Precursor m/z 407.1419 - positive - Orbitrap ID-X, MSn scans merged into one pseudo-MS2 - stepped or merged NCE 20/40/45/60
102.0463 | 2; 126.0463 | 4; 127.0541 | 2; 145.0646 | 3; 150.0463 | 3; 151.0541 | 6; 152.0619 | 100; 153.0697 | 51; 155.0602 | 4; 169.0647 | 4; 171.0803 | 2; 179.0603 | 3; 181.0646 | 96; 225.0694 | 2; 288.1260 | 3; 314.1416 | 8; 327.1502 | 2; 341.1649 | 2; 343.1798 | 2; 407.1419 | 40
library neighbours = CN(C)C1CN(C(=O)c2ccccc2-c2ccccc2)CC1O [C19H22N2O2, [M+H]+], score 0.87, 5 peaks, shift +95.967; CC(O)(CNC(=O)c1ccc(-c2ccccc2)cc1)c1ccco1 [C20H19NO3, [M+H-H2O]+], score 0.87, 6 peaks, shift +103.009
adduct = [M+H]+
candidate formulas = C15H23F5N2O3S (-0.8 ppm), C23H22N2O3S (-1.2 ppm), C20H20F2N2O5 (+1.5 ppm), C23H20ClFN4 (-3.5 ppm), C20H24Cl2N4O (+4.7 ppm); 85 CHNOPSFCl formulas within 5 ppm
formula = C23H22N2O3S
smiles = O=C(Nc1ccc(N2CCCCS2(=O)=O)cc1)c1ccc(-c2ccccc2)cc1
